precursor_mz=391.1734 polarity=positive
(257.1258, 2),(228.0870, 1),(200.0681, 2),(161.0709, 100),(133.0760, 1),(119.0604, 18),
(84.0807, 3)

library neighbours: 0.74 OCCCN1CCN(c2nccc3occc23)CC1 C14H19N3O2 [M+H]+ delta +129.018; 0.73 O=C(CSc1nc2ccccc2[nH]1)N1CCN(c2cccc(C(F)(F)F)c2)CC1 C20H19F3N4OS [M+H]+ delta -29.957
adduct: [M+H]+
candidate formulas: C22H27FO3S (-0.9 ppm), C17H28ClFN4OS (+1.2 ppm), C20H21F3N4O (-1.6 ppm), C17H22F4N4O2 (-4.5 ppm); 53 CHNOPSFCl formulas within 5 ppm
formula: C20H21F3N4O
fragments: 161.0709 C9H9N2O+; 119.0604 C7H7N2+; 84.0807 C5H10N+
groups: tertiary amine, aniline nitrogen, benzene ring, piperazine, imidazole, trifluoromethyl
name: Flibanserin
smiles: c1ccc(C(F)(F)F)cc1N1CCN(CCn2c(=O)[nH]c3ccccc32)CC1
instrument: Orbitrap ID-X
collision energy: NCE 45%
